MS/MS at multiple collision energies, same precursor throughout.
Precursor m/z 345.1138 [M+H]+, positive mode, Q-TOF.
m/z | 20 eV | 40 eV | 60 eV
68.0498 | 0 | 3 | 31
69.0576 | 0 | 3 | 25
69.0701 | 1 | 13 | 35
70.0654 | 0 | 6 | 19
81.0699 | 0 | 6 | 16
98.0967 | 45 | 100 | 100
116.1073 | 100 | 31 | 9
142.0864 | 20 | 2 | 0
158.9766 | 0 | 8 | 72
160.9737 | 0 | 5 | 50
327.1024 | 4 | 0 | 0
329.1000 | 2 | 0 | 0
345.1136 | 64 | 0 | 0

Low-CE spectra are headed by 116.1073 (C6H14NO+); high-CE spectra are headed by 98.0967 (C6H12N+).
Q: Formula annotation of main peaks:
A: 158.9766 C7H5Cl2+; 142.0864 C7H12NO2+; 116.1073 C6H14NO+; 98.0967 C6H12N+; 81.0699 C6H9+; 70.0654 C4H8N+; 69.0701 C5H9+; 69.0576 C4H7N+
Q: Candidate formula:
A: C16H22Cl2N2O2
Q: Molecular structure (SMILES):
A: N(CCCc1ccc(Cl)cc1Cl)C(=O)N1CCC(C(C)O)C1
Q: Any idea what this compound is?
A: N-[3-(2,4-dichlorophenyl)propyl]-3-(1-hydroxyethyl)pyrrolidine-1-carboxamide
